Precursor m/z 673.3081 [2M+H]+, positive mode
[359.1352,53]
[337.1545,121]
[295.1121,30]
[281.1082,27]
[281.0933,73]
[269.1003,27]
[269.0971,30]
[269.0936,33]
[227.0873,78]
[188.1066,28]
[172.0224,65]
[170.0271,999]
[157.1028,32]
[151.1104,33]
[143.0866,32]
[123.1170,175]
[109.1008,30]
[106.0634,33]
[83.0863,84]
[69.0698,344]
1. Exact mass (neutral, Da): 336.1508
2. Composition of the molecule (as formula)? C17H24N2O3S
3. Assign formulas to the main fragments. 170.0271 C7H8NO2S+; 123.1170 C9H15+; 106.0634 C7H8N+; 83.0863 C6H11+; 69.0698 C5H9+
4. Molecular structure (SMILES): CC(C)=CC1C(C(=O)NCc2cccc(S(N)(=O)=O)c2)C1(C)C
5. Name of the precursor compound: 2,2-dimethyl-3-(2-methylprop-1-en-1-yl)-N-[(3-sulfamoylphenyl)methyl]cyclopropane-1-carboxamide
6. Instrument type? Bruker timsTOF Pro 2
7. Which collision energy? 60 eV
8. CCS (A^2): 250.5
